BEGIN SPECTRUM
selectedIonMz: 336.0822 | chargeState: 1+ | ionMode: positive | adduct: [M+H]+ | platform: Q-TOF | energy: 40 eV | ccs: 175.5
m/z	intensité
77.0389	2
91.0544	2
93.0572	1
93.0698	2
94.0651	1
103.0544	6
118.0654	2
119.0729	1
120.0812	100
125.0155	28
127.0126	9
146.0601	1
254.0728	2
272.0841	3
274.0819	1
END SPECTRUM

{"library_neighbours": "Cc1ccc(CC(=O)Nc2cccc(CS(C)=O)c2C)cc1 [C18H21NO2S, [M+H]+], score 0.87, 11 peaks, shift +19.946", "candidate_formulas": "C17H18ClNO2S (+0.7 ppm), C10H9F4N7O2 (-1.4 ppm), C11H23Cl2NO4S (+7.3 ppm), C8H19FN3O6PS (+9.9 ppm); 89 CHNOPSFCl formulas within 10 ppm", "formula": "C17H18ClNO2S", "precursor_ion": "C17H19ClNO2S+", "fragments": "272.0841 C16H15ClNO+; 125.0155 C7H6Cl+; 120.0812 C8H10N+; 103.0544 C8H7+", "smiles": "Cc1c(CS(C)=O)cccc1NC(=O)Cc1cccc(Cl)c1"}
